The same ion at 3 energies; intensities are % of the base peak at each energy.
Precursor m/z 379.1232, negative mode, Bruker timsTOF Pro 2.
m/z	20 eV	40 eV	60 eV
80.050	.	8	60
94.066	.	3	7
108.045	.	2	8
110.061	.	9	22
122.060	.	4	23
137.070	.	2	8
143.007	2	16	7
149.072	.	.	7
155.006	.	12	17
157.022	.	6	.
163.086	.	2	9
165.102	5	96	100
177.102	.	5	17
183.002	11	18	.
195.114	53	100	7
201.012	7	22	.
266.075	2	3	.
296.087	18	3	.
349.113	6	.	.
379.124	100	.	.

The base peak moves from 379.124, C19H21ClFN2O3-, at the lowest energy to 165.102, C9H13N2O-, at the highest.
1. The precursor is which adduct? [M-H]-
2. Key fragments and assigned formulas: 296.087 C15H16ClFNO2-, 195.114 C10H15N2O2-, 183.002 C9H5ClFO-, 177.102 C10H13N2O-, 165.102 C9H13N2O-, 155.006 C8H5ClF-, 143.007 C7H5ClF-, 122.060 C7H8NO-
3. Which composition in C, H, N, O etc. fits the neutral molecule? C19H22ClFN2O3
4. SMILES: O=C(NC1CC1)C1CC2OCCC2N1C(=O)CCc1ccc(Cl)c(F)c1
